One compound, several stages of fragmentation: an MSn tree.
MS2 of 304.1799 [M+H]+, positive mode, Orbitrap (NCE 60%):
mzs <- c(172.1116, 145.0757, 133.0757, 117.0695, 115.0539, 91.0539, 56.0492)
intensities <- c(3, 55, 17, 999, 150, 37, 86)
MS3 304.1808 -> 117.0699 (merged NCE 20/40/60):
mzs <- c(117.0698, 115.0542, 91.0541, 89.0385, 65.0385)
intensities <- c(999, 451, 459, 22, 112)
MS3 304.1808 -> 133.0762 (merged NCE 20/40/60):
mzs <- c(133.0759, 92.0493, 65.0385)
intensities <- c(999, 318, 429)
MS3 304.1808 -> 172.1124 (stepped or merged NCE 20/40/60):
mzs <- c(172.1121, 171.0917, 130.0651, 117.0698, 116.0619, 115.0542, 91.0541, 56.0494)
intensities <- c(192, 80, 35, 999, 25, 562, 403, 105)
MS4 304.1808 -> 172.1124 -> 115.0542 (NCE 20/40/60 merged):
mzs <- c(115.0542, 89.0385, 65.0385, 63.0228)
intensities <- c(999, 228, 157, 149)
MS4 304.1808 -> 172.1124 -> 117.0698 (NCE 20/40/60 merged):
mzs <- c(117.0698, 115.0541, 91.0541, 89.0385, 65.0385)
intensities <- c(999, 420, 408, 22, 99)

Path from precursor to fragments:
C20H22N3+ -(C11H13N3)-> C9H9+
C20H22N3+ -(C12H13N)-> C8H9N2+
C20H22N3+ -(C8H8N2)-> C12H14N+ -(C3H7N)-> C9H7+
C20H22N3+ -(C8H8N2)-> C12H14N+ -(C3H5N)-> C9H9+
{"formula": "C20H21N3", "smiles": "Cc1nc2ccccc2n1C1CN(C2Cc3ccccc3C2)C1"}
